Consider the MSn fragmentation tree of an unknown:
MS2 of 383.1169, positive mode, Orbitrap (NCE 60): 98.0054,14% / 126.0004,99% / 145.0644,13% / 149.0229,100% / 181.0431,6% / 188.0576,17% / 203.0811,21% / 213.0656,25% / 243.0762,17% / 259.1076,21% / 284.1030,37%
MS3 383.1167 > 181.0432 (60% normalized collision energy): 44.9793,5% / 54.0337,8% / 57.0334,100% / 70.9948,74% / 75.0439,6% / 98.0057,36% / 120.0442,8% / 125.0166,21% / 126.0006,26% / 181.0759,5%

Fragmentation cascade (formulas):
C19H19N4O3S+ -(C11H10N2O2)-> C8H9N2OS+
1. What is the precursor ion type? [M+H]+
2. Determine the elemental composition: C19H18N4O3S
3. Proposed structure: COc1ccccc1-c1ccc(=O)n(C2CN(C(=O)c3scnc3C)C2)n1
